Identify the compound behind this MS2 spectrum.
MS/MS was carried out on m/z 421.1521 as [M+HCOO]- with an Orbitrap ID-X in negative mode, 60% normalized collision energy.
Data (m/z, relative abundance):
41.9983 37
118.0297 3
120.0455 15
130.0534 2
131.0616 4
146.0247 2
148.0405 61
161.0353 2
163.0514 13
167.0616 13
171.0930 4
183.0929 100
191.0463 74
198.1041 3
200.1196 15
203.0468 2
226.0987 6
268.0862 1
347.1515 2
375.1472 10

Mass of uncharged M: 376.1535
Precursor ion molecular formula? C22H21N4O5-
Exercise: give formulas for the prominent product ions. 200.1196 C12H14N3-; 191.0463 C9H7N2O3-; 183.0929 C12H11N2-; 167.0616 C11H7N2-; 163.0514 C8H7N2O2-; 148.0405 C8H6NO2-; 120.0455 C7H6NO-; 41.9983 CNO-
Note: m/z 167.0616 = C11H7N2-
Which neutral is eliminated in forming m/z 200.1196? C10H7NO5
Diagnostic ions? 41.9983 = cyanate
What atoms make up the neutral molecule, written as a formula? C21H20N4O3
Ring/double-bond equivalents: 14
Contained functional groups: amide; lactam; benzene ring; piperidine; imidazole
Name: [2-(1H-benzimidazol-2-yl)piperidin-1-yl](3-hydroxy-2H-1,4-benzoxazin-6-yl)methanone
Report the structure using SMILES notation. O=C1COc2ccc(C(=O)N3CCCCC3c3nc4ccccc4[nH]3)cc2N1
